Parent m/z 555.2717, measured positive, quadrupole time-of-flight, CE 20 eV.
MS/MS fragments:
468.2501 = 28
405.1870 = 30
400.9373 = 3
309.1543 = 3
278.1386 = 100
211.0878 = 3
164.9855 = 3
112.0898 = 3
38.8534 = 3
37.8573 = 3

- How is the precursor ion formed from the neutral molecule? [2M+H]+
- Identify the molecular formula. C15H19NO4
- Interpreted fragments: 278.1386 C15H20NO4+
- SMILES: C(=O)(O)C1CCCN(C(=O)c2ccc(COC)cc2)C1
